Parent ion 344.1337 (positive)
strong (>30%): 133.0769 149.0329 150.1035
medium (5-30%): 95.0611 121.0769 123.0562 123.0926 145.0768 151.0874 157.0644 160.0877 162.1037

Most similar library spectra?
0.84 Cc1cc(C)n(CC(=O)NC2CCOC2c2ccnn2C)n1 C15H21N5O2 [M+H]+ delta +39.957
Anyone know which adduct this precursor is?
[M+H]+
Elemental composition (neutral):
C14H16F3N5O2
Top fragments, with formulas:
149.0329 C5H4F3N2+
Elucidated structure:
Cn1nccc1C1OCCC1NC(=O)Cn1ccc(C(F)(F)F)n1
Instrument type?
Bruker timsTOF Pro 2
Which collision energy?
40 eV
CCS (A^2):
171.8
